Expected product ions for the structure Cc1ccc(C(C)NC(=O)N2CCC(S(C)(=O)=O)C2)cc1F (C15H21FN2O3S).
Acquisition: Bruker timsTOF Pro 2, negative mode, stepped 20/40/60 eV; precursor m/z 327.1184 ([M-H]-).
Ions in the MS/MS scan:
strong, above 30% of base peak: 78.9865 [CH3O2S-] | medium, 5-30%: 63.9635 [O2S-],148.0425,195.0941 [C10H12FN2O-] | weak, below 5%: 178.0666,327.1204 [C15H20FN2O3S-]
Collision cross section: 177.0
